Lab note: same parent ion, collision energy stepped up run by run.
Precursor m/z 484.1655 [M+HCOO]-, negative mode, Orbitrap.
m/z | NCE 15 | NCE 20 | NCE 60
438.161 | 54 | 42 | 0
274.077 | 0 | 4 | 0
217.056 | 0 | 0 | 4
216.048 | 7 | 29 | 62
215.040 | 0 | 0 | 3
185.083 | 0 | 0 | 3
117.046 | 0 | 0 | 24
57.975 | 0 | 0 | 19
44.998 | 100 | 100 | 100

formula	C22H25N5O3S
smiles	COc1ccc(CCNC(=O)CSc2nnc3n2CCN3c2ccccc2)cc1OC
